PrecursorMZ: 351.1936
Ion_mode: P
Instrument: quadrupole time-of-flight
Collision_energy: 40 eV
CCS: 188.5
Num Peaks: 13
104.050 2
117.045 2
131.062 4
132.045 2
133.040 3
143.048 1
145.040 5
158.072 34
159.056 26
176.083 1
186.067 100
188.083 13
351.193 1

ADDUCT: [M+H]+
NEUTRAL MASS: 350.1855
CANDIDATE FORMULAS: C18H35ClS2 (-1.6 ppm), C18H26F4O2 (-1.6 ppm), C19H22N6O (+2.3 ppm), C18H26N2O5 (+6.1 ppm), C13H27ClN6O3 (+8.6 ppm); 41 CHNOPSFCl formulas within 10 ppm
FORMULA: C19H22N6O
PRECURSOR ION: C19H23N6O+
FRAGMENTS: 188.083 C10H10N3O+, 186.067 C10H8N3O+, 159.056 C9H7N2O+, 158.072 C9H8N3+, 145.040 C8H5N2O+
SMILES: Cn1cc(-c2ncccc2C(=O)N2CCC(c3ccnn3C)CC2)cn1
NAME: 2-(1-methyl-1H-pyrazol-4-yl)-3-[4-(1-methyl-1H-pyrazol-5-yl)piperidine-1-carbonyl]pyridine
